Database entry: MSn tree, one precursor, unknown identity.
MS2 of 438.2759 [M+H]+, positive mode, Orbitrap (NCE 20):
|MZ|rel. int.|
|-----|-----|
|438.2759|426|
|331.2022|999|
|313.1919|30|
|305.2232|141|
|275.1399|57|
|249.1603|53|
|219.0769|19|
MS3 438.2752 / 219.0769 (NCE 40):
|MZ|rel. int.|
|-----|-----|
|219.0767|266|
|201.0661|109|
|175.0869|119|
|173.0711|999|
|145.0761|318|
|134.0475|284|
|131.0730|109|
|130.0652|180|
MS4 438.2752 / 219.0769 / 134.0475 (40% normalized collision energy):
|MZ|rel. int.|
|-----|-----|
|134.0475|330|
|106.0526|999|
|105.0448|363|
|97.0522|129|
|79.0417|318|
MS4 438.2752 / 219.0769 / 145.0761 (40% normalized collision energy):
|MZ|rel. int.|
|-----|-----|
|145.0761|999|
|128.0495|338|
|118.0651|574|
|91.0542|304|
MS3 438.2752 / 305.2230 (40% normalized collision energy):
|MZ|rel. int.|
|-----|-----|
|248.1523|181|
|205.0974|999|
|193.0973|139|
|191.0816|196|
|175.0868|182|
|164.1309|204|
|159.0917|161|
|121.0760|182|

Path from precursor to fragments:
C26H36N3O3+, minus C15H25N gives C11H11N2O3+, minus C4H5O2 gives C7H6N2O+
C26H36N3O3+, minus C8H7NO gives C18H29N2O2+
1. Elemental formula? C26H35N3O3
2. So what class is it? Benzene and substituted derivatives / N-phenylureas
3. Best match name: IDO-IN-4
4. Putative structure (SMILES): Cc1ccc(NC(=O)Nc2cc(C3CC3C(=O)O)ccc2N(CC(C)C)CC(C)C)cc1
